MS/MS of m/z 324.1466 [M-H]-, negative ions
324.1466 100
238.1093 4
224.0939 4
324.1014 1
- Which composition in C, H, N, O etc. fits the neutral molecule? C17H19N5O2
- If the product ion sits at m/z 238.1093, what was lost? C4H6O2
- Moieties: alcohol, benzene ring, pyrazole, pyrimidine
- Structure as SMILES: Cc1nc(NCC2(O)CCOC2)c2cnn(-c3ccccc3)c2n1
- MS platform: Orbitrap ID-X
- Collision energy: NCE 20%
